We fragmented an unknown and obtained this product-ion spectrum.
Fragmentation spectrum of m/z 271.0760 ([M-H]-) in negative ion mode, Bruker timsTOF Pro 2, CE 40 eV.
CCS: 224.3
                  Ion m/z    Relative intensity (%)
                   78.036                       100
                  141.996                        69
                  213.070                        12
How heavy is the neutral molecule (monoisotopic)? 272.0831. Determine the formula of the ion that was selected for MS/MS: C11H15N2O4S-. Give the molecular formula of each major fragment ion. 213.070 C9H13N2O2S-, 141.996 C5H4NO2S-, 78.036 C5H4N-. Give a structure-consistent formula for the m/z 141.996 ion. C5H4NO2S-. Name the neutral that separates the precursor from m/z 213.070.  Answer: C2H2O2. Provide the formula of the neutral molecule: C11H16N2O4S. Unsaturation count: 5. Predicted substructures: carboxylic acid, sulfonamide, pyridine. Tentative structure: CCC(C)N(CC(=O)O)S(=O)(=O)c1cccnc1. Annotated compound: 2-[N-(butan-2-yl)pyridine-3-sulfonamido]acetic acid.
